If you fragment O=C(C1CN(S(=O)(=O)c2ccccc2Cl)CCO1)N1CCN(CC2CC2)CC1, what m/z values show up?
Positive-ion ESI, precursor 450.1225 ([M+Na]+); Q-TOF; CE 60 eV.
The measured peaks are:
dominant: 108.0797,173.0838. intermediate: 160.1204,176.0609,279.0699,347.0811,358.0584.
Ion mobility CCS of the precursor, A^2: 205.9
